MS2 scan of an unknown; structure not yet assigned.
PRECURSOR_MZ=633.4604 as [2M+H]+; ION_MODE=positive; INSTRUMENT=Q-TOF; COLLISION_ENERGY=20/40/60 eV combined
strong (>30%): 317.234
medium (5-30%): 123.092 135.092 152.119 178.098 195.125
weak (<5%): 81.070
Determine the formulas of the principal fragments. 317.234 C18H29N4O+; 195.125 C9H15N4O+; 178.098 C9H12N3O+; 152.119 C8H14N3+; 135.092 C8H11N2+; 123.092 C7H11N2+
Write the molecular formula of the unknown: C18H28N4O
Functional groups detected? urea; pyrrolidine; pyrazole
Identify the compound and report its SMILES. Cn1cc(C2CCN(C(=O)NCC3(C4CCC4)CCC3)C2)cn1
